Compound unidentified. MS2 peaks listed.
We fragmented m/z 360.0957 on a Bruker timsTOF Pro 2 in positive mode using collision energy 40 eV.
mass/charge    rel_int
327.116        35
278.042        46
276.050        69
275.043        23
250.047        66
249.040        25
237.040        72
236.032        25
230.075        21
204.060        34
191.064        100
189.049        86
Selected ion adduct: [M+H]+
What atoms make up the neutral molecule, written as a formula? C16H17N5OS2
Structural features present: aniline nitrogen, thioether, thiophene, pyrimidine
Top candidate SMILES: Nc1nc(SCc2nnc(C3CC3)o2)nc2sc3c(c12)CCCC3
